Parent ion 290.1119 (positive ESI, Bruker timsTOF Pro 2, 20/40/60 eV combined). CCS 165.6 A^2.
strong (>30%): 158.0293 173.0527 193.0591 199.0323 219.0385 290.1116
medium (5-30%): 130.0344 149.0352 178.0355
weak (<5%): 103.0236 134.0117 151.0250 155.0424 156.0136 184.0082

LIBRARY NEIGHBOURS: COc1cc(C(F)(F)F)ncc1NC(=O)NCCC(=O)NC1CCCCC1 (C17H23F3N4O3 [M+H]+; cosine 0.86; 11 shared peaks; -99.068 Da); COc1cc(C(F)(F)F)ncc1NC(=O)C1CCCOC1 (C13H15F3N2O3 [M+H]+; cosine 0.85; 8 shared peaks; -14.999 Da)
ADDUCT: [M+H]+
NEUTRAL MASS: 289.1038
FORMULA: C12H14F3N3O2
PRECURSOR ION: C12H15F3N3O2+
FRAGMENTS: 219.0385 C8H6F3N2O2+, 199.0323 C8H5F2N2O2+, 193.0591 C7H8F3N2O+, 178.0355 C6H5F3N2O+, 149.0352 C7H5N2O2+
SMILES: COc1cc(C(F)(F)F)ncc1NC(=O)NCC1CC1
